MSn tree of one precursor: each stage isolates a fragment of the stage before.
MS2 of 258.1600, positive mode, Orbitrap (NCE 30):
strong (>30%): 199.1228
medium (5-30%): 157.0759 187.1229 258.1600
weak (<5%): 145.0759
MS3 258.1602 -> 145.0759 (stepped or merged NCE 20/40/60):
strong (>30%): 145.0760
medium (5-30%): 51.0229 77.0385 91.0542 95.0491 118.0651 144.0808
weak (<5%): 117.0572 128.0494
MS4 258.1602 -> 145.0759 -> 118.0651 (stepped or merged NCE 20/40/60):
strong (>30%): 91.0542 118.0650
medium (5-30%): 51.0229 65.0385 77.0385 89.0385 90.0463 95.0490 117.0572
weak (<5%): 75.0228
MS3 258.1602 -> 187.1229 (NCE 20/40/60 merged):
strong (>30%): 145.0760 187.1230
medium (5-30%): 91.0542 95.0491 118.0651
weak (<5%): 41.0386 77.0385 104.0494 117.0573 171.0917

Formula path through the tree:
C15H20N3O+ -(C6H11NO)-> C9H9N2+ -(CHN)-> C8H8N+
C15H20N3O+ -(C3H5NO)-> C12H15N2+
Adduct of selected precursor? [M+H]+. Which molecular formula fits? C15H19N3O. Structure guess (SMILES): CC(=O)NCc1cn(-c2ccccc2)nc1C(C)C.
